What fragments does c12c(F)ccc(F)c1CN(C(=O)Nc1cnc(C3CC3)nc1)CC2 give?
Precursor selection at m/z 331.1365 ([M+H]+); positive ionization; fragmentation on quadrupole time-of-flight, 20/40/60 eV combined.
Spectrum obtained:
#mass/charge,height
79.0291,4
106.0404,5
107.0243,2
107.0608,5
134.0353,22
135.0440,3
162.0667,100
170.0780,10
331.1370,25
